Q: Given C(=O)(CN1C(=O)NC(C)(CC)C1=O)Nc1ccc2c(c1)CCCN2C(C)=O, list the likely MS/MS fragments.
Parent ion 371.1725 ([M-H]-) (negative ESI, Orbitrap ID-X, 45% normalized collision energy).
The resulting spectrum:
41.998  79% = CNO- | 111.020  31% = C4H3N2O2- | 112.077  7% = C6H10NO- | 138.056  29% = C7H8NO2- | 141.067  58% = C6H9N2O2- | 155.082  65% = C7H11N2O2- | 189.103  70% = C11H13N2O- | 244.109  33% = C13H14N3O2- | 246.125  100% = C13H16N3O2- | 272.104  45% = C14H14N3O3- | 328.168  8% = C18H22N3O3- | 329.163  8% = C17H21N4O3- | 341.127  8% = C17H17N4O4- | 342.134  28% = C17H18N4O4- | 371.174  7% = C19H23N4O4-
